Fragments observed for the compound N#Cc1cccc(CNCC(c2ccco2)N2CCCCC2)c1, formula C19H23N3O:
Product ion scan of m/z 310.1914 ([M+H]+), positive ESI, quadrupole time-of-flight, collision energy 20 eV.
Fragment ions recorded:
strong (>30%): 86.097 225.103
medium (5-30%): 116.050 178.123 182.061 310.191
